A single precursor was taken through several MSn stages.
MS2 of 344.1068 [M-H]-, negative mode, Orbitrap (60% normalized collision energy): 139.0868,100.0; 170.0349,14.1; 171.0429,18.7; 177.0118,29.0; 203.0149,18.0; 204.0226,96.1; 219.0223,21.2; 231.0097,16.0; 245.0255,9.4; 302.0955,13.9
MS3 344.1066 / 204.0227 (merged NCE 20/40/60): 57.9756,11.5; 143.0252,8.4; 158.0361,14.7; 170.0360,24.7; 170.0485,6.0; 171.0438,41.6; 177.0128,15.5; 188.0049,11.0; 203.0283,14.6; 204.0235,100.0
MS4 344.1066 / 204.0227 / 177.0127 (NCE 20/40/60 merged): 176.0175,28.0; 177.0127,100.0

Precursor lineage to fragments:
C17H18N3O3S-, minus C8H12O2 gives C9H6N3OS-, minus CHN gives C8H5N2OS-
1. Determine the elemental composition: C17H19N3O3S
2. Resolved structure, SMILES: CCC(CC)C(=O)Nc1nc(-c2ccc3c(c2)NC(=O)CO3)cs1
